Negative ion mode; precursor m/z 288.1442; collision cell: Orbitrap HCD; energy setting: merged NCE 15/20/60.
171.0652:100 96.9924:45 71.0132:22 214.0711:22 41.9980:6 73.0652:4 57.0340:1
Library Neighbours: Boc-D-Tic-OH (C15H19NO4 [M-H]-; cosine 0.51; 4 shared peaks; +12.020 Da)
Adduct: [M-H]-
Formula: C13H23NO6
Fragments: 214.0711 C9H12NO5-; 96.9924 C4HO3-; 73.0652 C4H9O-; 71.0132 C3H3O2-; 41.9980 CNO-
Smiles: CC(C)(C)OC(=O)CC(NC(=O)OC(C)(C)C)C(=O)O
Name: BOC-D-ASP(OTBU)-OH
